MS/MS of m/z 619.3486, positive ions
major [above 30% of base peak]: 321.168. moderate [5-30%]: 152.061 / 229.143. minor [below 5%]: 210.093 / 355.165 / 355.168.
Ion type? [2M+Na]+. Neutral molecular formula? C17H22N4O. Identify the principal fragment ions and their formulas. 321.168 C17H22N4NaO+. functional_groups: amide; benzene ring; piperidine. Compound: 1-[4-(3-phenyl-1H-1,2,4-triazol-5-yl)piperidin-1-yl]butan-1-one. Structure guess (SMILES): CCCC(=O)N1CCC(c2nc(-c3ccccc3)n[nH]2)CC1. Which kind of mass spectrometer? Bruker timsTOF Pro 2. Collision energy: 20/40/60 eV combined. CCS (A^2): 243.5.
